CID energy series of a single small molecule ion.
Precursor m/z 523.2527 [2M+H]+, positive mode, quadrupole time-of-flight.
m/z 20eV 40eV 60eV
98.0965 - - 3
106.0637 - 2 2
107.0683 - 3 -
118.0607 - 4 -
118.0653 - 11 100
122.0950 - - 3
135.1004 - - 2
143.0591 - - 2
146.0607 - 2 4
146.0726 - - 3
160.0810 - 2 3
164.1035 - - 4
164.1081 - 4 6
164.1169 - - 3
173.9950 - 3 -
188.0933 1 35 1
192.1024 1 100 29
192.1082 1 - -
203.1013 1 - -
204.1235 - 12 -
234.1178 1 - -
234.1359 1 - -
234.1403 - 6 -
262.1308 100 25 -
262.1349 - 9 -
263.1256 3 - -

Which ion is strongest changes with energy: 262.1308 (C12H16N5O2+) at the low end, 118.0653 (C8H8N+) at the high end.
- Exercise: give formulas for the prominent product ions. 262.1308 C12H16N5O2+; 192.1024 C11H14NO2+; 188.0933 C9H10N5+; 118.0653 C8H8N+
- Empirical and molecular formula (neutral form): C12H15N5O2
- What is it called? 2-ethoxy-N-{4-[(1H-1,2,3,4-tetrazol-5-yl)methyl]phenyl}acetamide
- Structure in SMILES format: CCOCC(=O)Nc1ccc(Cc2nnn[nH]2)cc1
